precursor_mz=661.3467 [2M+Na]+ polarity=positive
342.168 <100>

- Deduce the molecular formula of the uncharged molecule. C18H25NO4
- rdbe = 7
- Which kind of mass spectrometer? Bruker timsTOF Pro 2
- CE: 40 eV
- CCS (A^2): 259.9
